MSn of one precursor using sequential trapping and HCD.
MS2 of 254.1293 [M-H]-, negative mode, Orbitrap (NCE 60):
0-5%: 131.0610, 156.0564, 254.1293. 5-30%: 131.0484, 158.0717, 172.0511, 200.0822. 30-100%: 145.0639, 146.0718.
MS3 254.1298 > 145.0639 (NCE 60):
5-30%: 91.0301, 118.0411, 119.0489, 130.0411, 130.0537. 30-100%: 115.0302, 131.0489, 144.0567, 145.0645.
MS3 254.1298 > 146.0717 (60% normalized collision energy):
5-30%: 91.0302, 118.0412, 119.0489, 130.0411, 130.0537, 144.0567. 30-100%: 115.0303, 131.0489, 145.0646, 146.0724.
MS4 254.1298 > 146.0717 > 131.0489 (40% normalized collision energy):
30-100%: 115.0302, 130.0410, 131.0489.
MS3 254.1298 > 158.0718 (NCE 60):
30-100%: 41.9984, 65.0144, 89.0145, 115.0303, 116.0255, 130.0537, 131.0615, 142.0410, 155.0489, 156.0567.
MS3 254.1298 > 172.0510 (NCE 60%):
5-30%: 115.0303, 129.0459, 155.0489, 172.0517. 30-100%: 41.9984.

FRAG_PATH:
C15H16N3O- -(C7H9O)-> C8H7N3-
C15H16N3O- -(C7H8O)-> C8H8N3- -(CH3)-> C7H5N3-
C15H16N3O- -(C6H8O)-> C9H8N3-
C15H16N3O- -(C6H10)-> C9H6N3O-
Q: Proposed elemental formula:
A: C15H17N3O
Q: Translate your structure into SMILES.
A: O=C(Nc1ccc2nc(C)[nH]c2c1)C1CC2CC2C1
